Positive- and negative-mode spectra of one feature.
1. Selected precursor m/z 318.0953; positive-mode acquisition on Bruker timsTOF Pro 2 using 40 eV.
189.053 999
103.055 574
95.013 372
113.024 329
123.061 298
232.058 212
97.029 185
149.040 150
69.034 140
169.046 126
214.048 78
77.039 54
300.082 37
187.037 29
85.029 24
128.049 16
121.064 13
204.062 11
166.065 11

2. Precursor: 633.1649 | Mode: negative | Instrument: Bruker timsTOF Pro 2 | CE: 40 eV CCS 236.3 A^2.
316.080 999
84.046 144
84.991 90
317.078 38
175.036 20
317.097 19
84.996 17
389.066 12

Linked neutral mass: 317.0880 from 318.0953 as [M+H]+; 317.0861 from 633.1649 as [2M-H]-
1. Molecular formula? C14H14F3NO4
2. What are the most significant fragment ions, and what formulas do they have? from the [M+H]+ precursor, 232.058 C10H9F3NO2+, 189.053 C9H8F3O+, 113.024 C5H5O3+, 103.055 C8H7+, 95.013 C5H3O2+
3. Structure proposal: FC(F)(F)Oc1ccccc1CCNC(=O)C1(C(=O)O)CC1
